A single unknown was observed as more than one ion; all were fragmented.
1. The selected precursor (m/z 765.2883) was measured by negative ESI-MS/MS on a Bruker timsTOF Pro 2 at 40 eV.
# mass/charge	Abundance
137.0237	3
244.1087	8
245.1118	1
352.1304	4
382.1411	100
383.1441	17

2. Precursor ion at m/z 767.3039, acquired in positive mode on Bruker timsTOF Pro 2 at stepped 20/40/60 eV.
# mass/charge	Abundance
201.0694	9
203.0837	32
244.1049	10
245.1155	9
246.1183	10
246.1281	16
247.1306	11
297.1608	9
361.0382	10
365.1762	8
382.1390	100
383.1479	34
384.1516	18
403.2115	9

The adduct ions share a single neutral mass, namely 383.1478 from 765.2883 as [2M-H]-, 383.1483 from 767.3039 as [2M+H]+.
1. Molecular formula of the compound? C20H21N3O5
2. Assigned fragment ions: from the [2M-H]- precursor, 382.1411 C20H20N3O5-, 352.1304 C19H18N3O4-, 244.1087 C13H14N3O2-, 137.0237 C7H5O3-
3. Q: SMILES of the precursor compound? CC1C(=O)Nc2cc(C(=O)NCCOc3ccc4c(c3)OCO4)ccc2N1C
